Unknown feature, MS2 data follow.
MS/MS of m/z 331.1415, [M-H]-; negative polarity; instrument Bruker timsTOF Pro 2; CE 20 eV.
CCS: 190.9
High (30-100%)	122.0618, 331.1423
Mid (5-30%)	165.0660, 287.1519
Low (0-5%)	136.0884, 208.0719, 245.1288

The [M-H]- assignment implies a neutral mass of 331.1415 + 1.0073 = 332.1488 Da.
Tolerance 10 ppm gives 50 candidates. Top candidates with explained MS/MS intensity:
C16H20N4O4 +1.0 ppm, 100%
C13H21FN4O5 -2.5 ppm, 100%
C11H21ClN8O2 +3.5 ppm, 100%
Equal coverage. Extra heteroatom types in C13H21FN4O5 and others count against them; C16H20N4O4 stands (+1.0 ppm, RDBE 9).
Peak-by-peak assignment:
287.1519 C15H19N4O2-, loss of carbon dioxide (CO2)
165.0660 C8H9N2O2-, loss of C8H10N2O2
122.0618 C7H8NO-, loss of C9H11N3O3
Assign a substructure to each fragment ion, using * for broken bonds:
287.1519 *C(CCC)n1ccc(NC(=O)c2noc3c2CCCC3)n1
165.0660 *NC(=O)c1noc2c1CCCC2
122.0618 *c1noc2c1CCCC2
Output: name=2-[3-(4,5,6,7-tetrahydro-1,2-benzoxazole-3-amido)-1H-pyrazol-1-yl]pentanoic acid; formula=C16H20N4O4; smiles=CCCC(C(=O)O)n1ccc(NC(=O)c2noc3c2CCCC3)n1
